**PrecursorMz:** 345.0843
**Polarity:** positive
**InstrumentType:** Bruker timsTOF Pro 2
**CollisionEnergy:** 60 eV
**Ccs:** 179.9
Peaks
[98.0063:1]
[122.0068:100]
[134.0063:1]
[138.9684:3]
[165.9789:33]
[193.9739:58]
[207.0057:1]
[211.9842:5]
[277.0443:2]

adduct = [M+H]+
neutral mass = 344.0766
formula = C16H16N4OS2
precursor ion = C16H17N4OS2+
smiles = O=C(c1csc(-c2cccs2)n1)N1CCCC1Cn1cccn1
